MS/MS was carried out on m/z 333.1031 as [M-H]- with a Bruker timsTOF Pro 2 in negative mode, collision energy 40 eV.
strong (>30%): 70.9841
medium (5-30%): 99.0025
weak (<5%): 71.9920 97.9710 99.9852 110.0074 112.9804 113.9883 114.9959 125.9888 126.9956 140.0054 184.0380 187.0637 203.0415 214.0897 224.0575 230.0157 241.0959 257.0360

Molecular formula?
C15H18N4O3S
Canonical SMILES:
COc1ccc(C2CCCN2C(=O)Nc2cnns2)c(OC)c1
